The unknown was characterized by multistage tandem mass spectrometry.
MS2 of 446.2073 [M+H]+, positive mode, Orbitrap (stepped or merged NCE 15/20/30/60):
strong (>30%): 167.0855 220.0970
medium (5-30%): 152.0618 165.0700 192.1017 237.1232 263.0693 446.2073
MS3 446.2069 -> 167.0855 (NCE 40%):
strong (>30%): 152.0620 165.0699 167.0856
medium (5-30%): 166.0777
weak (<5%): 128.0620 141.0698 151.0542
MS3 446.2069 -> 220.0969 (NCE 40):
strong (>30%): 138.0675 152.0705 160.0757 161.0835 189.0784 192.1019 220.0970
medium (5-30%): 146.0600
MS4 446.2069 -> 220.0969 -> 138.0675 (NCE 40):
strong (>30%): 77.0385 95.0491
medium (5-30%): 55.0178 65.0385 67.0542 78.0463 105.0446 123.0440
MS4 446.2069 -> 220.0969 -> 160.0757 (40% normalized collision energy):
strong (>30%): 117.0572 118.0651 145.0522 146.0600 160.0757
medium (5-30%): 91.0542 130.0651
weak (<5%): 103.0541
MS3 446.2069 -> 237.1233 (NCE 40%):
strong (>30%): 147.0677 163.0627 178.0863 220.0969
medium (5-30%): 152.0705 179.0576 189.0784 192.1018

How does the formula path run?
C26H28N3O4+ -(C13H17N3O4)-> C13H11+
C26H28N3O4+ -(C14H14N2O)-> C12H14NO3+ -(C4H4NO)-> C8H10O2+
C26H28N3O4+ -(C14H14N2O)-> C12H14NO3+ -(C2H4O2)-> C10H10NO+
C26H28N3O4+ -(C14H11NO)-> C12H17N2O3+
Which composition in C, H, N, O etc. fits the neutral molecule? C26H27N3O4
Annotation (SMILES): C(NC(=O)NC1CC(=O)N(c2ccc(OC)c(OC)c2)C1)(c1ccccc1)c1ccccc1
